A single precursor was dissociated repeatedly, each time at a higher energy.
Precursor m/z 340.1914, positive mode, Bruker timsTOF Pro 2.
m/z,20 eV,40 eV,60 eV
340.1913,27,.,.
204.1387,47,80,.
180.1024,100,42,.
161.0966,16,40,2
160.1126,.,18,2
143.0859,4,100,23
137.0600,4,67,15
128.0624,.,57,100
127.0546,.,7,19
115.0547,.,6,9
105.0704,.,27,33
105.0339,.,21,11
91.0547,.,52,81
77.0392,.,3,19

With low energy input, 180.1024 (C10H14NO2+) is the prominent product ion; with high energy input, 128.0624 (C10H8+) is.
adduct: [M+H]+
fragments: 204.1387 C13H18NO+; 180.1024 C10H14NO2+; 161.0966 C11H13O+; 160.1126 C11H14N+; 143.0859 C11H11+; 137.0600 C8H9O2+; 128.0624 C10H8+; 127.0546 C10H7+
formula: C21H25NO3
smiles: COc1cccc2c1OCCN(C(=O)CCC(C)c1ccccc1)C2
